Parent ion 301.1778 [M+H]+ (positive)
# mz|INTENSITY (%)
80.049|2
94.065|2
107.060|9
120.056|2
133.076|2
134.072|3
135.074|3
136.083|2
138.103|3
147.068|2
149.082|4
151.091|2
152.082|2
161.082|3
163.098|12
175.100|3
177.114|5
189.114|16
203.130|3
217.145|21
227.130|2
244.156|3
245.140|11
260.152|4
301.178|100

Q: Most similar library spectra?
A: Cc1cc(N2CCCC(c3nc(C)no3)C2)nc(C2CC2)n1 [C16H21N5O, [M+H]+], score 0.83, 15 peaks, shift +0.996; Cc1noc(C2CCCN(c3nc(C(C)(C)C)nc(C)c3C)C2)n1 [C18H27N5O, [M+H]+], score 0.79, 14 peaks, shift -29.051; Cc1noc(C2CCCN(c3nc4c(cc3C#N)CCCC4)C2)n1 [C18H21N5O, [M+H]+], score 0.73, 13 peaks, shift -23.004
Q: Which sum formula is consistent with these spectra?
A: C15H20N6O
Q: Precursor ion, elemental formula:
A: C15H21N6O+
Q: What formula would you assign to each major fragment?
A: 217.145 C12H17N4+, 189.114 C10H13N4+, 177.114 C9H13N4+, 163.098 C8H11N4+, 107.060 C6H7N2+
Q: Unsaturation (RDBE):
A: 9
Q: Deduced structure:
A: Cc1noc(C2CCCN(c3cc(NC4CC4)ncn3)C2)n1
Q: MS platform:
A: Bruker timsTOF Pro 2
Q: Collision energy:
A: stepped 20/40/60 eV
Q: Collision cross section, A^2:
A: 170.7
